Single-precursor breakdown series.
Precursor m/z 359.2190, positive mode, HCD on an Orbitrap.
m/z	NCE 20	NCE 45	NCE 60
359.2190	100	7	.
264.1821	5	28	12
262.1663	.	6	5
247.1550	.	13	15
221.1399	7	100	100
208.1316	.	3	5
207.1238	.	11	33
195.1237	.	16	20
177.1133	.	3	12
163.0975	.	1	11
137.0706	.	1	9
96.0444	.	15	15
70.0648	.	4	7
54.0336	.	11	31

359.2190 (C18H27N6O2+) dominates at low energy and 221.1399 (C11H17N4O+) at high energy.
ADDUCT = [M+H]+
FRAGMENTS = 264.1821 C13H22N5O+; 247.1550 C13H19N4O+; 221.1399 C11H17N4O+; 207.1238 C10H15N4O+; 195.1237 C9H15N4O+; 177.1133 C9H13N4+; 163.0975 C8H11N4+; 96.0444 C5H6NO+
FORMULA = C18H26N6O2
SMILES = Cc1nc(N2CCOCC2)cc(N2CCN(Cc3cnoc3C)CC2)n1
